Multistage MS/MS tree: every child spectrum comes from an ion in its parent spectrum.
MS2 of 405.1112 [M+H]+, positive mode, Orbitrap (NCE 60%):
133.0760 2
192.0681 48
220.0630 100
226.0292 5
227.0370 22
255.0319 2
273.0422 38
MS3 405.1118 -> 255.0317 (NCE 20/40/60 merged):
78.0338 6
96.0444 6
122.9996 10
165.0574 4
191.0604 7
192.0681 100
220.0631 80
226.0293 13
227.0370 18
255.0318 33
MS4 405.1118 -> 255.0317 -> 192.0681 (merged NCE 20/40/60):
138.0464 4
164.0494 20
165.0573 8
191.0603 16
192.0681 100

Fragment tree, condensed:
C22H18ClN4O2+ -(C8H10N2O)-> C14H8ClN2O+ -(CClO)-> C13H8N2+
1. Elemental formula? C22H17ClN4O2
2. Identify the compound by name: 3-(4-CHLOROPHENYL)-N-(4-ACETAMIDOPHENYL)IMIDAZO[1,2-A]PYRIDINE-2-CARBOXAMIDE
3. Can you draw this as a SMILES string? n12ccccc1nc(C(=O)Nc1ccc(NC(C)=O)cc1)c2-c1ccc(Cl)cc1
